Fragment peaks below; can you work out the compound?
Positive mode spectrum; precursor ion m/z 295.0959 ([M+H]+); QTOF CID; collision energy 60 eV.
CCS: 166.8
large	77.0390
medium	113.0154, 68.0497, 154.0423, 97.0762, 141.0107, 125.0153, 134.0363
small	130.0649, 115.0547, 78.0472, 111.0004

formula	C13H15ClN4O2
name	2-(3-chlorophenyl)-2-{methyl[(1-methyl-1H-1,2,3-triazol-4-yl)methyl]amino}acetic acid
smiles	CN(Cc1cn(C)nn1)C(C(=O)O)c1cccc(Cl)c1
